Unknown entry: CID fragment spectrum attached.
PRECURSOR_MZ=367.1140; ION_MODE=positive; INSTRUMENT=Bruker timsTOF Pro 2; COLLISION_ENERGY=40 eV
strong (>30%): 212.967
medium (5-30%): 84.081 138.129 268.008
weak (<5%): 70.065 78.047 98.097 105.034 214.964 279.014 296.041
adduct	[M+H]+
precursor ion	C16H24BrN4O+
fragments	212.967 C7H6BrN2O+; 138.129 C9H16N+; 84.081 C5H10N+
formula	C16H23BrN4O
smiles	C1(N2CCCC2)CCN(C(=O)c2[nH]nc(C3CC3)c2Br)C1C
